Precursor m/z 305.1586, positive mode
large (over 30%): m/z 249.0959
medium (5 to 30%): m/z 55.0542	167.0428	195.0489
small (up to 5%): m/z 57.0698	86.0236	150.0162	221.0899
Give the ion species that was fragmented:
[M+H]+
Which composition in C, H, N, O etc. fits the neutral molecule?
C13H19F3N4O
Calculated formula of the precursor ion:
C13H20F3N4O+
Hallmark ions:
57.0698 = butyl cation
Determine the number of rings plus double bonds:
5
Structure, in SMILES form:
CC(C)(C)n1cc(C(=O)N(CC(F)(F)F)C2CCC2)nn1
MS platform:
Orbitrap ID-X
Which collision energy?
NCE 20
